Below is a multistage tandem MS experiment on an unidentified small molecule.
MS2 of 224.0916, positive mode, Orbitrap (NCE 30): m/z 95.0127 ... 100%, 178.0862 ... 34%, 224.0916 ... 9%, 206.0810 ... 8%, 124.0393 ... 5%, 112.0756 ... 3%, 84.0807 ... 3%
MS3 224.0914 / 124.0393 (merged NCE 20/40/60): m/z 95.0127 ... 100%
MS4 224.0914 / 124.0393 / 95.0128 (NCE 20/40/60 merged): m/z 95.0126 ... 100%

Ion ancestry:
C11H14NO4+, minus C5H8O2 gives C6H6NO2+, minus CH3N gives C5H3O2+
So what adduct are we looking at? [M+H]+. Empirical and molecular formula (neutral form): C11H13NO4. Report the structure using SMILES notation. O=C(O)C1CCN(C(=O)c2ccco2)CC1.
